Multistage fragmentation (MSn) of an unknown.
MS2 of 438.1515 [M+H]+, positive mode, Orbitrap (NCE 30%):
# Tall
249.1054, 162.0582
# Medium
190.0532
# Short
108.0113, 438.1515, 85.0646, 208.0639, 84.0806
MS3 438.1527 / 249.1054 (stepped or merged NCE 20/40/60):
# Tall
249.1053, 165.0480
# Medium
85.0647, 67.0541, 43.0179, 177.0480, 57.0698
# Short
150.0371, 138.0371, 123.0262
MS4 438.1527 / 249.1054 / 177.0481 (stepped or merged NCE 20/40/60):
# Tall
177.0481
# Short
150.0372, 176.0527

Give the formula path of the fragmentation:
C20H28N3O4S2+, minus C7H11NO3S gives C13H17N2OS+, minus C4H8O gives C9H9N2S+
Question: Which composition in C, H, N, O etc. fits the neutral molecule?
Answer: C20H27N3O4S2
Question: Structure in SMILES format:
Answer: Cc1cccc2sc(N(CC3CCCO3)C(=O)C3CCN(S(C)(=O)=O)CC3)nc12
